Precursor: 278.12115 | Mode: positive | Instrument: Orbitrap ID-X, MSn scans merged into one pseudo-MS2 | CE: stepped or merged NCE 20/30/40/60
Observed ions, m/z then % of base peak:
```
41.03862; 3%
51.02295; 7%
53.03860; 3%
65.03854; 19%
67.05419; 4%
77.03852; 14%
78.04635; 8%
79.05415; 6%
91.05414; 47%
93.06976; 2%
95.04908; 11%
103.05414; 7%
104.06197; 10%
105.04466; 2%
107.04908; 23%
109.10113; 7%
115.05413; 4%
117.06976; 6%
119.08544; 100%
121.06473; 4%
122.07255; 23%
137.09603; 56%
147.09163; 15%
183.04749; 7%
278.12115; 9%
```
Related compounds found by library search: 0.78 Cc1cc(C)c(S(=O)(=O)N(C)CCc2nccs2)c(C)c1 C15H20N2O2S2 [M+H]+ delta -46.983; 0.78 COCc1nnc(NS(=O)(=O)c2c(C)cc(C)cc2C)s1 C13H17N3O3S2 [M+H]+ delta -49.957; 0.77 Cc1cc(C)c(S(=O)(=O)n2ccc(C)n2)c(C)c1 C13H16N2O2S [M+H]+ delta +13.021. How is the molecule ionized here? [M+H]+. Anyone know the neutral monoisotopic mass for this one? 277.1136. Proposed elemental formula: C15H19NO2S. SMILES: Cc1cc(C)c(S(=O)(=O)n2cc(C)cc2C)c(C)c1.
